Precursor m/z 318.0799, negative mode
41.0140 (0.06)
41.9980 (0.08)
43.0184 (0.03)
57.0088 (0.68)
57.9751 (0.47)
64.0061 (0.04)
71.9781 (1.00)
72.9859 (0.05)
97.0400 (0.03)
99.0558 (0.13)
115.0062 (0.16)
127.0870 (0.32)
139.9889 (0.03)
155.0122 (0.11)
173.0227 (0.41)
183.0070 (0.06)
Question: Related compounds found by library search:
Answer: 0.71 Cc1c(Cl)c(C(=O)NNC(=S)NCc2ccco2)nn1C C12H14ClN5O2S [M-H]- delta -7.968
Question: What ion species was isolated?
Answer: [M-H]-
Question: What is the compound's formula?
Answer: C11H18ClN5O2S
Question: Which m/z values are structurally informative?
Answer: 41.9980 = cyanate
Question: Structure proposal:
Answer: CCOCCCNC(=S)NNC(=O)c1nn(C)cc1Cl
Question: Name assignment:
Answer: 2-[(4-chloro-1-methyl-1H-pyrazol-3-yl)carbonyl]-N-(3-ethoxypropyl)hydrazinecarbothioamide
Question: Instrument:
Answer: Orbitrap ID-X
Question: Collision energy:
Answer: NCE 60%
